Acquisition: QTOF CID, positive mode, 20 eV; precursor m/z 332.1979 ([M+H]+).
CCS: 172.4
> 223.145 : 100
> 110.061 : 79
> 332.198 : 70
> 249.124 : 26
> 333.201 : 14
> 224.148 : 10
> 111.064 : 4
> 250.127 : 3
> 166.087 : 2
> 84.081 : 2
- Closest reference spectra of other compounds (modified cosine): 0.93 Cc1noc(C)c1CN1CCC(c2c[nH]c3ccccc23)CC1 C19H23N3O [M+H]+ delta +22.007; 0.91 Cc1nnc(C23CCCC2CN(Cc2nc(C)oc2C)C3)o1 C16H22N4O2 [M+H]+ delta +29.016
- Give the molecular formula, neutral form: C18H25N3O3
- What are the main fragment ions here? 249.124 C13H17N2O3+; 223.145 C12H19N2O2+; 110.061 C6H8NO+
- Tentative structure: CCN1CC(C(=O)N2CCC(Oc3ccncc3C)CC2)CC1=O
- Substance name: 1-ethyl-4-{4-[(3-methylpyridin-4-yl)oxy]piperidine-1-carbonyl}pyrrolidin-2-one
